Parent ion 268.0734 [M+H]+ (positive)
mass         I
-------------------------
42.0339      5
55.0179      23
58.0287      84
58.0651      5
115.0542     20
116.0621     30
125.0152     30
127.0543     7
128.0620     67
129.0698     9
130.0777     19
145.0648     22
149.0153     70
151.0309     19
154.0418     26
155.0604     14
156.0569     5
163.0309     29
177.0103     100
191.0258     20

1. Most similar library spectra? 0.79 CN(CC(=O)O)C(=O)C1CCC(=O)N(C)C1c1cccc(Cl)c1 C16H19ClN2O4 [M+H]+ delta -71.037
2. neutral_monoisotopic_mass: 267.0662
3. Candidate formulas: C13H14ClNO3 (-0.4 ppm), C11H16ClF2NS (+0.4 ppm), C14H9F4N (-3.7 ppm); 15 CHNOPSFCl formulas within 5 ppm
4. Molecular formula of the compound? C13H14ClNO3
5. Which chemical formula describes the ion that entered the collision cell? C13H15ClNO3+
6. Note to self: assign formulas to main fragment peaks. 177.0103 C10H6ClO+, 149.0153 C9H6Cl+, 58.0287 C2H4NO+
7. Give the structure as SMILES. CN1C(=O)CCC(C(=O)O)C1c1cccc(Cl)c1
8. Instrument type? Orbitrap ID-X
9. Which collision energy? 60% (normalized)
